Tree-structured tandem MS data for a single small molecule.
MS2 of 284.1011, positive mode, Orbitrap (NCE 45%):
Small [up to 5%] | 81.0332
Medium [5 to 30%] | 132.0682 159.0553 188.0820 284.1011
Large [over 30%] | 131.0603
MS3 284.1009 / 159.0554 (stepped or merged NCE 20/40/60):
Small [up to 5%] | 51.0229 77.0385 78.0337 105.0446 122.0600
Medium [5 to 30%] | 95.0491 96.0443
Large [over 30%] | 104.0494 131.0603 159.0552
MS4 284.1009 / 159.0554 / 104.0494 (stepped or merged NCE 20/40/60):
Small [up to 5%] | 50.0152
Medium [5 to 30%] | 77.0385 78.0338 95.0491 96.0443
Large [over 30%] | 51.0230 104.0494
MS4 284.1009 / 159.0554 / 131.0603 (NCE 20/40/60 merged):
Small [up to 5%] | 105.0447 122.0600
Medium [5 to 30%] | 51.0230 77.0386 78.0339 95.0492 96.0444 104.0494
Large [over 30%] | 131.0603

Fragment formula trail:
C13H13F3N3O+, minus C4H6F3N gives C9H7N2O+, minus C2HNO gives C7H6N+
C13H13F3N3O+, minus C4H6F3N gives C9H7N2O+, minus CO gives C8H7N2+
Name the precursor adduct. [M+H]+
Give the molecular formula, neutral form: C13H12F3N3O
Resolved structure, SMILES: c1ccnc2[nH]cc(CC(=O)N3CC(C(F)(F)F)C3)c12
